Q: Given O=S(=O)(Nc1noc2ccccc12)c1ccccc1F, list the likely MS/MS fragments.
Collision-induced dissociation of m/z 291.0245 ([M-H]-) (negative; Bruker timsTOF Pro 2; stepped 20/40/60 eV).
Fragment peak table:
	peak_mz:75.0242 I:25 ion:C6H3-
	peak_mz:95.0305 I:100 ion:C6H4F-
	peak_mz:132.0333 I:41 ion:C7H4N2O-
	peak_mz:153.9968 I:11 ion:C6H4NO2S-
	peak_mz:158.9920 I:61 ion:C6H4FO2S-
	peak_mz:164.0503 I:7
	peak_mz:271.0191 I:26 ion:C13H7N2O3S-
	peak_mz:291.0251 I:48 ion:C13H8FN2O3S-
Ion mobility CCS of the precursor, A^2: 160.3
